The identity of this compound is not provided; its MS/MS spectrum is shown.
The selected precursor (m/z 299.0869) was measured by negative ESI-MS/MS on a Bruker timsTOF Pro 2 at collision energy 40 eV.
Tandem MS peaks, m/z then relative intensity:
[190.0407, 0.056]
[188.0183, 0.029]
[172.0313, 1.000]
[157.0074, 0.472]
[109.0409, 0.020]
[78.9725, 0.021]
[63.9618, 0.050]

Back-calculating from [M-H]-, 299.0869 + 1.0073 yields a neutral mass of 300.0942 Da.
48 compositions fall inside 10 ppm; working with C13H17FN2O3S (-0.7 ppm; RDBE 6).
Breaking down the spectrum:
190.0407 C6H10N2O3S-, loss of C7H6F
172.0313 C6H8N2O2S-, loss of C7H8FO
157.0074 C5H5N2O2S-, loss of C8H11FO
63.9618 O2S-, loss of C13H16FN2O
The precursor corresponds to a C13H17FN2O3S species with structure N(C1CCC(=O)N(C)C1)S(=O)(=O)Cc1cccc(F)c1.
